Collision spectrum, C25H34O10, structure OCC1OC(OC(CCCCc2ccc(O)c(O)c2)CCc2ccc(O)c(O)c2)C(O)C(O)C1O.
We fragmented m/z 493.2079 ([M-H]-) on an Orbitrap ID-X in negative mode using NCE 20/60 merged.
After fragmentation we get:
59.014,32% = C2H3O2-
71.014,15% = C3H3O2-
85.029,6% = C4H5O2-
89.024,4% = C3H5O3-
101.024,6% = C4H5O3-
108.021,30% = C6H4O2-
109.029,7% = C6H5O2-
113.024,4% = C5H5O3-
119.050,5% = C8H7O-
121.029,4% = C7H5O2-
122.037,31% = C7H6O2-
135.045,9% = C8H7O2-
137.061,22% = C8H9O2-
191.107,12% = C12H15O2-
193.086,17% = C11H13O3-
285.148,4% = C18H21O3-
303.158,7% = C18H23O4-
313.143,33% = C19H21O4-
331.153,100% = C19H23O5-
493.205,58% = C25H33O10-
